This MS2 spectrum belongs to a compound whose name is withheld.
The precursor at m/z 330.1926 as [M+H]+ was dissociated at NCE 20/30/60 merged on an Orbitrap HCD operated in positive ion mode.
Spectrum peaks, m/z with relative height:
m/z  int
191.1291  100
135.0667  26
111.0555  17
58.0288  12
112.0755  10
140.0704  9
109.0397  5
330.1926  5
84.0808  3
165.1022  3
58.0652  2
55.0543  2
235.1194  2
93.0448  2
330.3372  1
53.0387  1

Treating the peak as [M+H]+ leaves a neutral of 330.1926 - 1.0073 = 329.1853 Da.
5 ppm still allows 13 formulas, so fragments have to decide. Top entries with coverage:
C9H25ClFN9O -0.4 ppm, 67%
C17H23N5O2 +0.5 ppm, 100%
C14H24FN5O3 -3.0 ppm, 99%
C12H24ClN9 +3.1 ppm, 79%
Rather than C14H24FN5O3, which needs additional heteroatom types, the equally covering C17H23N5O2 is selected (+0.5 ppm, RDBE 9).
Main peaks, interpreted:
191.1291 C10H15N4+, loss of C7H9NO2
135.0667 C6H7N4+, loss of C11H17NO2
112.0755 C6H10NO+, loss of C11H14N4O
84.0808 C5H10N+, loss of C12H14N4O2
58.0288 C2H4NO+, loss of C15H20N4O
Structural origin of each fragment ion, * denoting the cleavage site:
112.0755 *C1(C(=O)NC)CCC1
58.0288 *C(=O)NC
ID: CNC(=O)C1(c2nc(-c3ccc(NC(C)(C)C)cn3)no2)CCC1  FORMULA: C17H23N5O2
Other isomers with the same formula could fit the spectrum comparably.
